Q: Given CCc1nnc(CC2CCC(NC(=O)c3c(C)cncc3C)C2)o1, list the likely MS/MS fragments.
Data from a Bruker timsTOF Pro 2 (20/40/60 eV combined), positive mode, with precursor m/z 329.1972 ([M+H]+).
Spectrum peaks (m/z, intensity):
above 30% of base peak	106.066 [C7H8N+],134.060 [C8H8NO+],329.198 [C18H25N4O2+]
5-30%	77.039 [C6H5+],79.055 [C6H7+],151.087 [C8H11N2O+],179.118 [C10H15N2O+]
below 5%	108.081 [C7H10N+],113.071 [C5H9N2O+]
